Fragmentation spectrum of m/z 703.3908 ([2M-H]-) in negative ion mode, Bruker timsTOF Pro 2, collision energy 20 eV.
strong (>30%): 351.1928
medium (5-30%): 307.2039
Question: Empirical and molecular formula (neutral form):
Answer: C18H28N2O5
Question: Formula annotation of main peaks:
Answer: 351.1928 C18H27N2O5-, 307.2039 C17H27N2O3-
Question: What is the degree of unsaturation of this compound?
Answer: 6
Question: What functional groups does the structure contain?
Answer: carboxylic acid, amide, piperidine
Question: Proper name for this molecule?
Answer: 3-{4-[(2R,3S)-3-carbamoyloxolan-2-yl]piperidin-1-yl}-2-cyclopentyl-3-oxopropanoic acid
Question: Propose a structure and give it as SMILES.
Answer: NC(=O)C1CCOC1C1CCN(C(=O)C(C(=O)O)C2CCCC2)CC1
